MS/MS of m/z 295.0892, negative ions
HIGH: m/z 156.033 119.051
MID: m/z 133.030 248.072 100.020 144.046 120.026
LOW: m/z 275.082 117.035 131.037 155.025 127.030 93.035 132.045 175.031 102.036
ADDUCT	[M-H]-
NEUTRAL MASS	296.0961
CANDIDATE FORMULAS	C17H13FN2O2 (+1.3 ppm), C12H16F4N2S (-1.9 ppm), C9H17F5N2OS (-5.7 ppm); 40 CHNOPSFCl formulas within 10 ppm
FORMULA	C17H13FN2O2
NEUTRAL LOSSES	FH (hydrogen fluoride) to 275.082
SMILES	N#Cc1ccc(CNC(=O)C2COc3ccccc32)c(F)c1
INSTRUMENT	Bruker timsTOF Pro 2
COLLISION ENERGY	stepped 20/40/60 eV
CCS	168.7
